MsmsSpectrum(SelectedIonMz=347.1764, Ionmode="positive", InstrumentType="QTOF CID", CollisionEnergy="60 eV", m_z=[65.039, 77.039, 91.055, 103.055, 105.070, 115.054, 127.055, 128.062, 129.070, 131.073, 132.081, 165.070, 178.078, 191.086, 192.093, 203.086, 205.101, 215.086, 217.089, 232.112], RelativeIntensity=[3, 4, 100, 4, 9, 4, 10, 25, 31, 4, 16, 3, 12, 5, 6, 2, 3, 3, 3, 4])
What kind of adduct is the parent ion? [M+H]+
Deduce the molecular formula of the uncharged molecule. C22H22N2O2
Which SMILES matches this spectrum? C1(Cc2ccccc2)c2ccccc2CCN1C(=O)CC(=O)NCC#C
